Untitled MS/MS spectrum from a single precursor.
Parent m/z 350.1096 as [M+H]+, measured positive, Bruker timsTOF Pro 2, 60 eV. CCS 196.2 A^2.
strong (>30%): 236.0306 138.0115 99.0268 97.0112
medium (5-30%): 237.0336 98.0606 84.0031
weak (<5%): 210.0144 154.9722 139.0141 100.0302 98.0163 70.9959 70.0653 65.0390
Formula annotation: C17H20ClN3OS. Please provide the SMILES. Cc1nc(-c2ccc(Cl)cc2)sc1C(C)NC(=O)C1CCNC1.
